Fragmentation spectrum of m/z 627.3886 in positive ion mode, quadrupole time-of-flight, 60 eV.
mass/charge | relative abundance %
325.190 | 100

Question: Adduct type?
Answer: [2M+Na]+
Question: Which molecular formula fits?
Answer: C18H26N2O2
